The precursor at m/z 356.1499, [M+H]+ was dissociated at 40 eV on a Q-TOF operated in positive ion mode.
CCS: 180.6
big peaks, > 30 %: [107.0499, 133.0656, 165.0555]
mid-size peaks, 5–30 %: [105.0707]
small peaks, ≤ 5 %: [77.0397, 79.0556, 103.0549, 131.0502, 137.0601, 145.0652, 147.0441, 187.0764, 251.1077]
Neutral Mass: 355.1420
Precursor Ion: C20H22NO5+
Fragments: 165.0555 C9H9O3+, 145.0652 C10H9O+, 133.0656 C9H9O+, 131.0502 C9H7O+, 107.0499 C7H7O+, 105.0707 C8H9+, 79.0556 C6H7+, 77.0397 C6H5+
Diagnostic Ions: 77.0397 = phenyl
Formula: C20H21NO5
Rdbe: 11
Groups: carboxylic acid, amide, benzene ring
Smiles: C1COc2ccccc2C1CC(=O)NCc1cccc(OCC(=O)O)c1
